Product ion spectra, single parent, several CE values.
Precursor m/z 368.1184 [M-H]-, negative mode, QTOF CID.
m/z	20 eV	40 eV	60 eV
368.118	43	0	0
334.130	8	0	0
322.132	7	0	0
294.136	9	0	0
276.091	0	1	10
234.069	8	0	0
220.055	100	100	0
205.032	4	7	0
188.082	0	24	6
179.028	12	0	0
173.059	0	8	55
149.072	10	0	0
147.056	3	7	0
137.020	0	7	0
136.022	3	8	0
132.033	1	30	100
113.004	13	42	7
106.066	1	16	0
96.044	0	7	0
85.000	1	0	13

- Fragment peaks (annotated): 220.055 C10H10N3OS-, 188.082 C10H10N3O-, 179.028 C8H7N2OS-, 85.000 C3H3NS-
- Neutral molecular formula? C18H19N5O2S
- Structure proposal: COc1ccc(-n2c(C)nnc2SCC(=O)NCc2cccnc2)cc1
- Assigned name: 2-{[4-(4-methoxyphenyl)-5-methyl-4H-1,2,4-triazol-3-yl]sulfanyl}-N-[(pyridin-3-yl)methyl]acetamide
